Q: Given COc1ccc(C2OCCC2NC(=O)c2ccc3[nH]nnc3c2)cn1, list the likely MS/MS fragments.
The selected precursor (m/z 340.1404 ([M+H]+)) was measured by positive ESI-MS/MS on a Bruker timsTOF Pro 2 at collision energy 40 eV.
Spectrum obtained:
90.035 217
118.029 999
146.036 399
148.076 119
160.076 114
165.103 251
178.087 199
195.113 143
